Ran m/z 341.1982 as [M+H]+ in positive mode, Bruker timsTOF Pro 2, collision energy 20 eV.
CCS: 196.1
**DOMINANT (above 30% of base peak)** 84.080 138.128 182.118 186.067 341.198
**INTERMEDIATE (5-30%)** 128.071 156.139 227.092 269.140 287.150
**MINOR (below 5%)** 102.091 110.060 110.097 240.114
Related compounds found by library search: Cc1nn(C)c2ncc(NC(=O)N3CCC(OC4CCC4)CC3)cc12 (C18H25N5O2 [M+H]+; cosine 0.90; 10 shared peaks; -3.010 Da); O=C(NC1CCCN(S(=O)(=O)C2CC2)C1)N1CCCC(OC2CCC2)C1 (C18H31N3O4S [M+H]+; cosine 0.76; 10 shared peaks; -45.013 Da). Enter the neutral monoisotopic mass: 340.1899. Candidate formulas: C14H27F3N4S (+0.2 ppm), C19H24N4O2 (+2.9 ppm), C15H29FO7 (+3.5 ppm), C17H34Cl2O2 (-7.8 ppm), C13H29ClN4O4 (+9.4 ppm); 36 CHNOPSFCl formulas within 10 ppm. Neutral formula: C19H24N4O2. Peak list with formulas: 186.067 C10H8N3O+, 138.128 C9H16N+, 84.080 C5H10N+. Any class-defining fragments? 84.080 = tetrahydropyridinium (piperidine type). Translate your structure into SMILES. O=C(Nc1cnn(-c2ccccc2)c1)N1CCC(OC2CCC2)CC1.
